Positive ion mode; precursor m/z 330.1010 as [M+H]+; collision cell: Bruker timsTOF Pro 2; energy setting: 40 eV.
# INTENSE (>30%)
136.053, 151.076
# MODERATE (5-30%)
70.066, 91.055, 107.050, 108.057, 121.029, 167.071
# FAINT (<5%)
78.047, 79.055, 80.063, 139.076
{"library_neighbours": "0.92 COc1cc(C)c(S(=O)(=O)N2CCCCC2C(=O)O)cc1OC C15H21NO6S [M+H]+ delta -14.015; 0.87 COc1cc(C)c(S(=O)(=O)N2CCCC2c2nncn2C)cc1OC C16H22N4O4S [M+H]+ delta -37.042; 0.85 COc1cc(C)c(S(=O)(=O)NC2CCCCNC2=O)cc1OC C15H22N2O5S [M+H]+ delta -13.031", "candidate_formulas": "C12H19ClF3N3S (-0.9 ppm), C13H17FN3O4P (-1.1 ppm), C14H19NO6S (+1.3 ppm), C9H17ClF5N3O2 (+2.4 ppm), C23H11N3 (-4.8 ppm); 61 CHNOPSFCl formulas within 10 ppm", "formula": "C14H19NO6S", "groups": "carboxylic acid; methoxy; sulfonamide; benzene ring; pyrrolidine", "smiles": "COc1cc(C)c(S(=O)(=O)N2CCCC2C(=O)O)cc1OC"}
